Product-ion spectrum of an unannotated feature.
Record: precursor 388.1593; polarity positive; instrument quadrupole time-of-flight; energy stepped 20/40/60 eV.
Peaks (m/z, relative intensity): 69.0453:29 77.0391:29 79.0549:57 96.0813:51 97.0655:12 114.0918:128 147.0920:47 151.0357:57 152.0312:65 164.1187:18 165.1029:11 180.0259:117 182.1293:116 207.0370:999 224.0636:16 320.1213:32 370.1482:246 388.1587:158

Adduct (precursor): [M+H]+. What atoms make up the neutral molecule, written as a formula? C19H19F2N5O2. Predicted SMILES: O=C(NC1CC(Cn2cccn2)CC1O)c1c[nH]nc1-c1c(F)cccc1F.
